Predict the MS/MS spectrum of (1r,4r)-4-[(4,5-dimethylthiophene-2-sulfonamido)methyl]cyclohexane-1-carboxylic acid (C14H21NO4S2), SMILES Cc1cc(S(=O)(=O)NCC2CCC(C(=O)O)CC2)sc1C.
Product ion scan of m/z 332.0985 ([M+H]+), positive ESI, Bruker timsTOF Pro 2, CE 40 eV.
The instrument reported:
67.0554   33, 77.0393   24, 93.0706   55, 95.0864   371, 99.0269   356, 111.0272   310, 112.1123   47, 127.0220   999, 174.9897   679
CCS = 181.0
